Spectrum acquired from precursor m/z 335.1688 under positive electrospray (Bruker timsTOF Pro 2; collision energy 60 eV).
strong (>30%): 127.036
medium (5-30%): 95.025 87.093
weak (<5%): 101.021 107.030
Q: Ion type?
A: [M+H]+
Q: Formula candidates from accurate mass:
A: C17H20F2N4O (+3.0 ppm), C19H26O3S (+3.8 ppm), C20H19FN4 (+6.4 ppm), C10H17F3N10 (+7.6 ppm), C8H24ClFN8O3 (-8.6 ppm); 36 CHNOPSFCl formulas within 10 ppm
Q: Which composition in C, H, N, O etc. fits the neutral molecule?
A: C17H20F2N4O
Q: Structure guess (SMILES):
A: CCC(c1ccc(F)cc1F)N1CCN(C(=O)c2cn[nH]c2)CC1
Q: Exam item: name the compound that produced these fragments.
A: 1-[1-(2,4-difluorophenyl)propyl]-4-(1H-pyrazole-4-carbonyl)piperazine
